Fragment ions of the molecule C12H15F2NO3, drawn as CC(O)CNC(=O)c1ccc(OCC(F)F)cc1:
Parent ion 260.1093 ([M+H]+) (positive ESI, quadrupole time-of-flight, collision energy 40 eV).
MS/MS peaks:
"Product m/z","Relative"
"77.039","36"
"83.030","130"
"92.026","79"
"93.034","43"
"109.045","137"
"111.024","236"
"121.029","143"
"157.046","138"
"185.041","999"
